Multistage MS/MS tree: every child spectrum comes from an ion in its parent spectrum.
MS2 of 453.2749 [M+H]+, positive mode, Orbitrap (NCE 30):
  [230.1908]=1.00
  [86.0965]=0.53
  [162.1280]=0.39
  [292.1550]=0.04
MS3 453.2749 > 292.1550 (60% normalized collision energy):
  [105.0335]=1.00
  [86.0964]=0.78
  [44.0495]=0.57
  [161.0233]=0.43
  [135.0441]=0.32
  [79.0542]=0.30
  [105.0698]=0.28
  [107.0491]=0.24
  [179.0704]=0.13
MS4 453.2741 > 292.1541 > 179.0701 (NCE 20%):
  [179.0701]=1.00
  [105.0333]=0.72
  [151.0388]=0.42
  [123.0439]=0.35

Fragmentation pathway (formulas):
C27H37N2O4+ -(C11H15N)-> C16H22NO4+ -(C6H11NO)-> C10H11O3+
- Chemical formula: C27H36N2O4
- Output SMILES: CCOc1cc(CC(=O)NC(CC(C)C)c2ccccc2N2CCCCC2)ccc1C(=O)O
- Best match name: Repaglinide
- Which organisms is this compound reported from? Salvia regla
